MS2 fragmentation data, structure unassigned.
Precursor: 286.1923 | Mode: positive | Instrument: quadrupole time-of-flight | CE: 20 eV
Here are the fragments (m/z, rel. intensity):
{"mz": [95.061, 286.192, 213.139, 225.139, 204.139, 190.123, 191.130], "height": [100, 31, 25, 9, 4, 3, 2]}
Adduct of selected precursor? [M+H]+. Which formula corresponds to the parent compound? C17H23N3O. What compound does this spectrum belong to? 2-(4-ethylphenyl)-4-[(1-methyl-1H-pyrazol-5-yl)methyl]morpholine. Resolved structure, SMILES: CCc1ccc(C2CN(Cc3ccnn3C)CCO2)cc1.
